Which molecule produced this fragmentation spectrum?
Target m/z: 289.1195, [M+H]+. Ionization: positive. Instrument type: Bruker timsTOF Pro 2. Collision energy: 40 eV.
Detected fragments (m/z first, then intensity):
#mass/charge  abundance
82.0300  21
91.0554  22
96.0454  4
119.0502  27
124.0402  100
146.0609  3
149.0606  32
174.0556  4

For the [M+H]+ case the neutral comes to 289.1195 - 1.0073 = 288.1122 Da.
Against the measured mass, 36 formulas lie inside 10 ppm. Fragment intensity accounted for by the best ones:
C15H16N2O4 +4.2 ppm, 100%
C9H17N6O3P +7.8 ppm, 100%
C8H13FN8O3 +9.6 ppm, 100%
Equal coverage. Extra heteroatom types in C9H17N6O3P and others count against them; C15H16N2O4 stands (+4.2 ppm, RDBE 9).
Major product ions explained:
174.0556 C10H8NO2+, loss of C5H9NO2
149.0606 C9H9O2+, loss of C6H8N2O2
124.0402 C6H6NO2+, loss of C9H11NO2
119.0502 C8H7O+, loss of C7H10N2O3
96.0454 C5H6NO+, loss of C10H11NO3
91.0554 C7H7+, loss of C8H10N2O4; benzyl/tropylium
82.0300 C4H4NO+, loss of C11H13NO3
These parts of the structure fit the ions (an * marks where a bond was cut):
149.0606 *Cc1ccccc1C(=O)OC
124.0402 *C(=O)c1nc(C)oc1C
119.0502 *Cc1ccccc1C(*)=O
96.0454 *c1nc(C)oc1C
Taken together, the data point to methyl 2-{[(2,5-dimethyl-1,3-oxazol-4-yl)formamido]methyl}benzoate (C15H16N2O4; COC(=O)c1ccccc1CNC(=O)c1nc(C)oc1C).
